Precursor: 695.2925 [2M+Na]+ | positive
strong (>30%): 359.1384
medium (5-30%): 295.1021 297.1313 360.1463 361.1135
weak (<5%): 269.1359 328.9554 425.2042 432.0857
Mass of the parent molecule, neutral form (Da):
336.1508
Determine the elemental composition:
C17H24N2O3S
Instrument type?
Bruker timsTOF Pro 2
CE:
40 eV
CCS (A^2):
244.6
